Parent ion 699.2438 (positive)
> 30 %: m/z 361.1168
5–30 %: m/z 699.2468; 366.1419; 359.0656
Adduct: [2M+Na]+
Neutral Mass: 338.1267
Formula: C19H18N2O4
Fragments: 361.1168 C19H18N2NaO4+
Instrument: Bruker timsTOF Pro 2
Collision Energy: 20 eV
Ccs: 252.9
